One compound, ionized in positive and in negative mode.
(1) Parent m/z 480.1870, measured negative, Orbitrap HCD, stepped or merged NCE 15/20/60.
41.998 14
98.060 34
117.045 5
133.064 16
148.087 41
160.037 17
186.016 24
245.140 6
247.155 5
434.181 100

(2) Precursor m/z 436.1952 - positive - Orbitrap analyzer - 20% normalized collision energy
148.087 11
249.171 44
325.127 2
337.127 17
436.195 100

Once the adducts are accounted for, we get 435.1888 from 480.1870 as [M+HCOO]-; 435.1879 from 436.1952 as [M+H]+.
Which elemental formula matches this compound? C21H24F3N5O2
Identify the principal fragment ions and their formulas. from the [M+H]+ precursor, 337.127 C16H16F3N4O+; 249.171 C13H21N4O+; 148.087 C8H10N3+
Q: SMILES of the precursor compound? Cn1c(CNC(=O)C2CCC2)nc2c1CN(C(=O)Nc1ccc(C(F)(F)F)cc1)CC2
